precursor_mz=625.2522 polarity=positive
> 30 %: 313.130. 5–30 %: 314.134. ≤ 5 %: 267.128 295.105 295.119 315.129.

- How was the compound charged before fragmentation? [2M+H]+
- Determine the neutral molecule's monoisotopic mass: 312.1222
- State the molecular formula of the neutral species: C16H16N4O3
- What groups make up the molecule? carboxylic acid; amide; benzene ring; indole; pyrazole
- SMILES: Cc1cc(C(=O)NC(Cc2c[nH]c3ccccc23)C(=O)O)n[nH]1
- Instrument: Bruker timsTOF Pro 2
- CE: 20 eV
- CCS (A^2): 235.4
